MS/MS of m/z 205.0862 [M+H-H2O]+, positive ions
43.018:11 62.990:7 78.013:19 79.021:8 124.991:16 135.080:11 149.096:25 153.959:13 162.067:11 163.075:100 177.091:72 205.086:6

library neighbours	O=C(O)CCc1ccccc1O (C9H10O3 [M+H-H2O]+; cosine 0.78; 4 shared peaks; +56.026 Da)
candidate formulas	C12H14O4 (+1.3 ppm), C9H15FO5 (-3.9 ppm), C13H10N4 (-4.8 ppm); 4 CHNOPSFCl formulas within 5 ppm
formula	C12H14O4
fragments	177.091 C11H13O2+; 163.075 C10H11O2+; 149.096 C10H13O+
rdbe	6
groups	ketone; alcohol
smiles	CC1=CC2=C(C)C(=O)C(C)(O)C(O)C2=CO1
instrument	Orbitrap ID-X
collision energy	NCE 30
